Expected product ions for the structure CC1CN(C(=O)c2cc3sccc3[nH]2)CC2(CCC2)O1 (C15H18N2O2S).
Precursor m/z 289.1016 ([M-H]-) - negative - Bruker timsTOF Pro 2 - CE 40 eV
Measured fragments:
120.999:258[C6H3NS-] 122.007:999[C6H4NS-] 148.994:141[C7H3NOS-] 164.036:23 165.997:179 201.048:34[C11H9N2S-] 219.061:124[C11H11N2OS-]
Ion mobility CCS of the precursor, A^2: 180.1
